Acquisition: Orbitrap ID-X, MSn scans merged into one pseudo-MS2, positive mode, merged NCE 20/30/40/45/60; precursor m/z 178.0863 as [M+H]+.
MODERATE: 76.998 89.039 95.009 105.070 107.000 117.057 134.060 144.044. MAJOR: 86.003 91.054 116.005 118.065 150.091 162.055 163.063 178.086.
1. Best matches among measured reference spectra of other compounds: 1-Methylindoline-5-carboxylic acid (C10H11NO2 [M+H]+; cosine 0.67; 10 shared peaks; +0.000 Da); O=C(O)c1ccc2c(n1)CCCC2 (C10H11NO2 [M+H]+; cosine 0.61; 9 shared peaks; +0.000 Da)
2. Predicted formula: C10H11NO2
3. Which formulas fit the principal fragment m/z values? 163.063 C9H9NO2+; 150.091 C9H12NO+; 118.065 C8H8N+
4. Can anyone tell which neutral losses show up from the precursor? CH3 (a methyl radical) to 163.063, CO (carbon monoxide) to 150.091
5. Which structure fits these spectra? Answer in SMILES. CN1CCc2ccc(C(=O)O)cc21
6. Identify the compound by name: 1-methylindoline-6-carboxylic acid
